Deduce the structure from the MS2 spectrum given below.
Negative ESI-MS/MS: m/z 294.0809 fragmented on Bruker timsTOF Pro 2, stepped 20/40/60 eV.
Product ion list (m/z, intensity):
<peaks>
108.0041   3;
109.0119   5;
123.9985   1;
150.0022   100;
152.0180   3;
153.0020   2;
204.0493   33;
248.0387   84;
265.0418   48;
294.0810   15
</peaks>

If [M-H]- is correct, the neutral compound is 294.0809 + 1.0073 = 295.0882 Da.
Of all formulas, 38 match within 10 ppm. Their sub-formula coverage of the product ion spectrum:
C8H16F3NO7 +1.0 ppm, 95%
C14H17NO4S +1.2 ppm, 100%
C8H18N5O3PS +4.7 ppm, 52%
C12H14FN5OS -7.2 ppm, 52%
Record: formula C14H17NO4S; mass accuracy +1.2 ppm; RDBE 7; chosen by fragment support.
Here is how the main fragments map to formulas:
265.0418 C12H11NO4S-, loss of C2H5
248.0387 C12H10NO3S-, loss of C2H6O
204.0493 C11H10NOS-, loss of C3H6O3
150.0022 C7H4NOS-, loss of C7H12O3
109.0119 C6H5S-, loss of C8H11NO4
Annotation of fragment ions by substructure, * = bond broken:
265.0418 *S(=O)c1ccccc1C(=O)NC1CC(C(=O)O)C1
248.0387 *C(=O)C1CC(NC(=O)c2ccccc2S(*)=O)C1
Identified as CCS(=O)c1ccccc1C(=O)NC1CC(C(=O)O)C1 (molecular formula C14H17NO4S).
